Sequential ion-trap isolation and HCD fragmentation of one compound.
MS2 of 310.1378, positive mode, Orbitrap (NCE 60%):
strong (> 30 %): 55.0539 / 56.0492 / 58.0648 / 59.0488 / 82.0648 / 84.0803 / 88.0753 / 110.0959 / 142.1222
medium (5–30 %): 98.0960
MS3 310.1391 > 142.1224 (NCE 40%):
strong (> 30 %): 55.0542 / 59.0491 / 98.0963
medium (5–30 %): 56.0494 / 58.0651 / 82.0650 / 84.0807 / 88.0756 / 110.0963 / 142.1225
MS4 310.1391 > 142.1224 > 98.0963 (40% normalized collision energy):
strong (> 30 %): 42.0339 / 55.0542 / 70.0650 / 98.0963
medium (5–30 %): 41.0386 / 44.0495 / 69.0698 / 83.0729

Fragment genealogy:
C15H21FN3OS+ -(C7H5FN2S)-> C8H16NO+ -(C2H4O)-> C6H12N+
adduct	[M+H]+
formula	C15H20FN3OS
smiles	c1cc(F)c2sc(NC3CCN(CCOC)CC3)nc2c1
